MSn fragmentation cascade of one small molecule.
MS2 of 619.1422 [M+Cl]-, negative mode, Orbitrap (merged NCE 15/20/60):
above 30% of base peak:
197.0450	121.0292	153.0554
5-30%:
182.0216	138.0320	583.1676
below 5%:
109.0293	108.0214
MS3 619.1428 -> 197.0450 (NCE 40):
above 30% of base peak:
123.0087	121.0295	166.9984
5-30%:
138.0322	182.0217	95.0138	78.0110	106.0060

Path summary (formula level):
C26H32ClO15- -(C17H23ClO10)-> C9H9O5-
Elemental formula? C26H32O15
SMILES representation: COc1cc(C(=O)OCC2(O)COC(OC3C(Oc4ccc(O)cc4)OC(CO)C(O)C3O)C2O)cc(OC)c1O
Annotated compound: Seguinoside F
